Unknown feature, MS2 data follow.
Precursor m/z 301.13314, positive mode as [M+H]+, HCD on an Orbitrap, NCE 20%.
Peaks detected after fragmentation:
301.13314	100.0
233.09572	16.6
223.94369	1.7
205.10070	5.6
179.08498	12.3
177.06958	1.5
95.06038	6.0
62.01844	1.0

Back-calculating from [M+H]+, 301.13314 - 1.0073 yields a neutral mass of 300.1259 Da.
formula_candidates=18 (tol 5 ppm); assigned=C12H20N4O3S; error=+0.8 ppm; rdbe=5
Can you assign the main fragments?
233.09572 C9H17N2O3S+, loss of C3H4N2
205.10070 C8H17N2O2S+, loss of C4H4N2O
179.08498 C6H15N2O2S+, loss of C6H6N2O
95.06038 C5H7N2+, loss of C7H14N2O3S
Substructures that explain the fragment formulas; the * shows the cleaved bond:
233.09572 *C(C)C(=O)N1CCCN(S(C)(=O)=O)CC1
179.08498 *N1CCCN(S(C)(=O)=O)CC1
95.06038 *C(C)n1cccn1
In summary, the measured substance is C1CN(C(=O)C(C)n2cccn2)CCN(S(C)(=O)=O)C1, of composition C12H20N4O3S.
